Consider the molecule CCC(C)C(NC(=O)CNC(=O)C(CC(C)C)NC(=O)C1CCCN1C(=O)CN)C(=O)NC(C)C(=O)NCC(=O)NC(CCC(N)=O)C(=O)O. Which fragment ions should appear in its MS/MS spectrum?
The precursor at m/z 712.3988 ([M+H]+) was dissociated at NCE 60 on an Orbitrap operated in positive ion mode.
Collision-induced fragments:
[70.0649,100] C4H8N+
[127.0865,30] C6H11N2O+
[86.0962,21] C5H12N+
[183.1494,11] C10H19N2O+
[155.0814,10] C7H11N2O2+
[195.1497,10] C11H19N2O+
[130.0500,8] C5H8NO3+
[143.1182,8] C7H15N2O+
